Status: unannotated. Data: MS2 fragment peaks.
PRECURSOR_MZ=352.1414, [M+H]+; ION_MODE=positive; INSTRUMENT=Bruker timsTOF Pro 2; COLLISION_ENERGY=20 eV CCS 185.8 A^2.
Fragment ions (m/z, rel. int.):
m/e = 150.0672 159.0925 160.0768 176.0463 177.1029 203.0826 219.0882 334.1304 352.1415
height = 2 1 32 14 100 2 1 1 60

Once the [M+H]+ adduct is accounted for, M = 352.1414 - 1.0073 = 351.1341 Da.
How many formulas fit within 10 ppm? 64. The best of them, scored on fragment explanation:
C15H18FN5O4 -0.5 ppm, 100%
C16H22N3O4P -1.9 ppm, 100%
C17H22ClN3O3 -2.4 ppm, 100%
C18H17N5O3 +2.8 ppm, 100%
Fragment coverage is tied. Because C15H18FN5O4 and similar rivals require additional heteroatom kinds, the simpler C18H17N5O3 is chosen (+2.8 ppm; RDBE 13).
The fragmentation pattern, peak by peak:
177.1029 C10H13N2O+, loss of C8H5N3O2
176.0463 C8H6N3O2+, loss of C10H12N2O
160.0768 C10H10NO+, loss of C8H8N4O2
Portions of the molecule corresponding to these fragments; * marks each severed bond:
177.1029 *NCCN1C(=O)Cc2ccccc21
176.0463 *C(=O)c1cnc2c(cnn2C)c1O
160.0768 *CCN1C(=O)Cc2ccccc21
Best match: 4-hydroxy-1-methyl-N-[2-(2-oxo-2,3-dihydro-1H-indol-1-yl)ethyl]-1H-pyrazolo[3,4-b]pyridine-5-carboxamide (C18H17N5O3), SMILES Cn1ncc2c(O)c(C(=O)NCCN3C(=O)Cc4ccccc43)cnc21
